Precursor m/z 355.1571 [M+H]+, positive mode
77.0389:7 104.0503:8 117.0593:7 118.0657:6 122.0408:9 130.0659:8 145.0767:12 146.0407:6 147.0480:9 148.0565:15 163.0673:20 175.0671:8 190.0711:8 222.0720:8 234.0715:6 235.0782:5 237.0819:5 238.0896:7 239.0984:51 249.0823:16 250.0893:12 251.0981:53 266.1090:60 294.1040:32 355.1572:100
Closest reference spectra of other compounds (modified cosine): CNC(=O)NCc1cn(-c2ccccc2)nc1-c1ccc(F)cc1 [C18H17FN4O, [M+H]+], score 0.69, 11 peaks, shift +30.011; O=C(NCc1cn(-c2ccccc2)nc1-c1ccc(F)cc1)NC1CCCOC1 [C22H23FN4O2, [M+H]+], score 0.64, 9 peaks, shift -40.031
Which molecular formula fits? C19H19FN4O2
Annotated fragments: 294.1040 C17H13FN3O+; 266.1090 C16H13FN3+; 251.0981 C16H12FN2+; 239.0984 C15H12FN2+; 163.0673 C9H8FN2+
To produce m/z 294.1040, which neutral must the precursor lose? C2H7NO
Signature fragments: 77.0389 = phenyl
SMILES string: CCONC(=O)NCc1cn(-c2ccccc2)nc1-c1ccc(F)cc1
Name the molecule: 3-ethoxy-1-{[3-(4-fluorophenyl)-1-phenyl-1H-pyrazol-4-yl]methyl}urea
MS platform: Bruker timsTOF Pro 2
CE: stepped 20/40/60 eV
CCS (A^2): 189.4
